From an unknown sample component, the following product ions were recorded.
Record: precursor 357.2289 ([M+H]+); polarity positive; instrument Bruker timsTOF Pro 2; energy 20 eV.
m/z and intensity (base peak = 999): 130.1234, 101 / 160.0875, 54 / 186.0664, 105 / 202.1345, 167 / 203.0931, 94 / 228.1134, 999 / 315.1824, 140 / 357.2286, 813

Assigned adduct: [M+H]+. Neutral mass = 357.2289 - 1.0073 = 356.2216 Da.
34 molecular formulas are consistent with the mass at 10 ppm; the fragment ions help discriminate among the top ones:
C20H28N4O2 +1.1 ppm, 100%
C18H33N2O3P -3.5 ppm, 100%
C19H33ClN2O2 -4.0 ppm, 100%
Parsimony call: C20H28N4O2 (+1.1 ppm, RDBE 9) beats C18H33N2O3P, which covers the fragments equally but needs more heteroatom kinds.
Identify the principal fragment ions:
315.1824 C17H23N4O2+, loss of propene (C3H6)
228.1134 C13H14N3O+, loss of C7H15NO
203.0931 C10H11N4O+, loss of C10H18O
202.1345 C12H16N3+, loss of C8H13NO2
186.0664 C10H8N3O+, loss of C10H21NO
160.0875 C9H10N3+, loss of C11H19NO2
130.1234 C7H16NO+, loss of C13H13N3O
Bond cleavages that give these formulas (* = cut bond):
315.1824 *n1nc(-c2ccccc2)cc1NC(=O)NC1CCC(CO)CC1
228.1134 *C(=O)Nc1cc(-c2ccccc2)nn1C(C)C
203.0931 *NC(=O)Nc1cc(-c2ccccc2)nn1*
202.1345 *Nc1cc(-c2ccccc2)nn1C(C)C
Answer: C20H28N4O2, CC(C)n1nc(-c2ccccc2)cc1NC(=O)NC1CCC(CO)CC1
